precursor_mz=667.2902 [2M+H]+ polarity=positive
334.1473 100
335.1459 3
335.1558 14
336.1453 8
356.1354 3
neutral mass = 333.1399
formula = C18H23NO3S
precursor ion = C36H47N2O6S2+
fragments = 334.1473 C18H24NO3S+
name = 4-(1-benzothiophen-3-yl)-1-[3-hydroxy-3-(hydroxymethyl)piperidin-1-yl]butan-1-one
smiles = O=C(CCCc1csc2ccccc12)N1CCCC(O)(CO)C1
instrument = Bruker timsTOF Pro 2
collision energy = 20 eV
